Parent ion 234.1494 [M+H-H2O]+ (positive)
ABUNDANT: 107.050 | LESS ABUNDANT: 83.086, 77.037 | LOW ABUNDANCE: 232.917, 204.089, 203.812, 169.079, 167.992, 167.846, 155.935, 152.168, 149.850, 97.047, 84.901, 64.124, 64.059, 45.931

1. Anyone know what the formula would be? C14H21NO3
2. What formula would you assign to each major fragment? 107.050 C7H7O+; 83.086 C6H11+; 77.037 C6H5+
3. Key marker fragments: 77.037 = phenyl
4. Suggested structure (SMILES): CC(C)C(O)CCNC(=O)Cc1cccc(O)c1
5. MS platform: Bruker timsTOF Pro 2
6. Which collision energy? 40 eV
7. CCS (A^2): 162.1
